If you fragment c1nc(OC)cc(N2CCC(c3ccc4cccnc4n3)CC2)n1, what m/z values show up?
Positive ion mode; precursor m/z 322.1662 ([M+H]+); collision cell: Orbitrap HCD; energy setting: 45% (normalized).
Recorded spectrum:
91.054(23);131.060(29);132.068(16);146.084(40);171.091(49);
191.105(11);197.107(100);322.167(29)
